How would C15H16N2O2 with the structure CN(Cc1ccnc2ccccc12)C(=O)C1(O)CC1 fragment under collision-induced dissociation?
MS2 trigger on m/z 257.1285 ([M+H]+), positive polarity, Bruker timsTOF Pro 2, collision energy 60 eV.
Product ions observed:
130.066;1000 143.073;550 115.055;265
142.066;243 157.076;140 156.069;128
103.054;111 77.038;101 117.058;84
128.050;78 154.066;72 129.058;70
90.046;34 104.049;32 156.080;29
Collision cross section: 158.9
